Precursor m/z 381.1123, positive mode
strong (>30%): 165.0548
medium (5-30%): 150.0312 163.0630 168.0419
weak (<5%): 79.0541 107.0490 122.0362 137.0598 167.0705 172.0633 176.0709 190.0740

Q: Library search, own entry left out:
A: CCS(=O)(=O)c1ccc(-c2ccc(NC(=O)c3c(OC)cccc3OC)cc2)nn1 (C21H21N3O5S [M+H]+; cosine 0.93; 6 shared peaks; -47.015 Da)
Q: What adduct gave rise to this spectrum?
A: [M+H]+
Q: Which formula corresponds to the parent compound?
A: C17H20N2O6S
Q: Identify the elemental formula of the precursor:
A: C17H21N2O6S+
Q: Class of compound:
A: Carboxylic acids and derivatives / Amino acids, peptides, and analogues
Q: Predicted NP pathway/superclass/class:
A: Amino acids and Peptides / β-lactams
Q: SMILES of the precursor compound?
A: COc1cccc(OC)c1C(=O)NC1C(=O)N2C1SC(C)(C)C2C(=O)O
Q: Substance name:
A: methicillin
Q: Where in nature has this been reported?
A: Tanacetum argenteum
Q: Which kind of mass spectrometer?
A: Orbitrap ID-X
Q: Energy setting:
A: NCE 60%
